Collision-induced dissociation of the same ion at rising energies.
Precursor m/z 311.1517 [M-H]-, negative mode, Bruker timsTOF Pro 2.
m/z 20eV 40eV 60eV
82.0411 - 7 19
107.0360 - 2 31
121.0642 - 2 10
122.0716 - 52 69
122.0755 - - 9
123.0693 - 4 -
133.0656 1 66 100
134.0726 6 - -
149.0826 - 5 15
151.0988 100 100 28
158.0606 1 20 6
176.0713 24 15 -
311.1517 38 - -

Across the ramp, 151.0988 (C7H11N4-) is the base peak at the low end and 133.0656 (C9H9O-) at the high end.
Q: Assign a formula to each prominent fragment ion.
176.0713 C10H10NO2-, 158.0606 C10H8NO-, 151.0988 C7H11N4-, 149.0826 C7H9N4-, 133.0656 C9H9O-, 122.0716 C6H8N3-, 107.0360 C4H3N4-, 82.0411 C3H4N3-
What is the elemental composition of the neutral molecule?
C17H20N4O2
Putative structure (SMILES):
Cc1nc(C2CCCN2C(=O)C2COc3ccccc3C2)n[nH]1
